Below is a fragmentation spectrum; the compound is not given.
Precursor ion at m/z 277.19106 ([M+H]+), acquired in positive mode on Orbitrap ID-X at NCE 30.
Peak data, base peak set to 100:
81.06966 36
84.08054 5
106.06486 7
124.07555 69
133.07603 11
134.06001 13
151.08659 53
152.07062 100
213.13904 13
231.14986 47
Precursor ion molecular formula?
C16H25N2O2+
Assigned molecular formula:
C16H24N2O2
Compute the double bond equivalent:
6
Write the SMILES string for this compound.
CCOC1CCCCC1NC(=O)c1ncc(C)cc1C
